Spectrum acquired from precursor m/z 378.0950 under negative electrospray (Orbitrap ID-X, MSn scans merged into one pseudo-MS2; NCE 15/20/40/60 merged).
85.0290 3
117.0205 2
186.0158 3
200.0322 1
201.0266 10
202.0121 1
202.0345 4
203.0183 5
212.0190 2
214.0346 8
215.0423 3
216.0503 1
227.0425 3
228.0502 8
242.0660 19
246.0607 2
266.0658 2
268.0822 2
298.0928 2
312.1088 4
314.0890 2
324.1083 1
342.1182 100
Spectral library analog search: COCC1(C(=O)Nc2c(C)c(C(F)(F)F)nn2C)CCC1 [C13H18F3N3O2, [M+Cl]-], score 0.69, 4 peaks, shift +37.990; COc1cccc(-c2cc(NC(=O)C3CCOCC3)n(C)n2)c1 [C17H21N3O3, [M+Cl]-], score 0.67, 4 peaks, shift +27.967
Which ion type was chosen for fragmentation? [M+Cl]-
Determine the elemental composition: C14H16F3N5O2
Which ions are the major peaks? 342.1182 C14H15F3N5O2-, 242.0660 C9H7F3N5-, 214.0346 C7H3F3N5-
Please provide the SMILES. FC(F)(F)c1nc(N2CCOC3(CCCOC3)C2)c2[nH]cnc2n1
